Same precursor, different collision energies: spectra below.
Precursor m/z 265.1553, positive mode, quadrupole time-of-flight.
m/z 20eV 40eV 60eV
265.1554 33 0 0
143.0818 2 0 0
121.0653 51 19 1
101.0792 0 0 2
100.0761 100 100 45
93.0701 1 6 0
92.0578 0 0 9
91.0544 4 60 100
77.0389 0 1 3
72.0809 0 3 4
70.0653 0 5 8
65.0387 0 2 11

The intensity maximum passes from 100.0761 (C5H10NO+) at low energy to 91.0544 (C7H7+) at high energy.
{"adduct": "[M+H]+", "formula": "C14H20N2O3", "smiles": "COc1ccccc1CNC(=O)CN1CCOCC1"}
